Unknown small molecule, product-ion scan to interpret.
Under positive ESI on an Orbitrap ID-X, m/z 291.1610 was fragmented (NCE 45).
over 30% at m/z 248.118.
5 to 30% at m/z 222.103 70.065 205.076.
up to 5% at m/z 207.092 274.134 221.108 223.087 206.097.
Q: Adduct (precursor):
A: [M+H]+
Q: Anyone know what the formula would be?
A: C18H18N4
Q: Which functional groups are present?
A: secondary amine, aniline nitrogen, benzene ring, piperazine, pyrimidine
Q: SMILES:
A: c1ccc(-c2nc(N3CCNCC3)nc3ccccc23)cc1
Q: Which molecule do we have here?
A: 4-phenyl-2-(piperazin-1-yl)quinazoline
